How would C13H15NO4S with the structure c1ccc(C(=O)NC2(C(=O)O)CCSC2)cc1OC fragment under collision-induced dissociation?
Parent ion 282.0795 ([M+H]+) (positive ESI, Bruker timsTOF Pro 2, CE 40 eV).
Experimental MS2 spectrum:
strong (>30%): 135.045 107.050 77.039
medium (5-30%): 92.026
Ion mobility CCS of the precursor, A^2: 160.4
